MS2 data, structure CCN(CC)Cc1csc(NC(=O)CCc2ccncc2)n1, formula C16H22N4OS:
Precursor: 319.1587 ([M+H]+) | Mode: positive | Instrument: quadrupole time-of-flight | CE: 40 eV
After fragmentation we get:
> 30 %: 106.066 [C7H8N+], 134.060 [C8H8NO+]
5–30 %: 113.017 [C4H5N2S+], 246.071 [C12H12N3OS+]
≤ 5 %: 187.087, 148.022, 159.092, 204.059 [C10H10N3S+], 218.076 [C11H12N3S+]
CCS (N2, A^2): 165.1
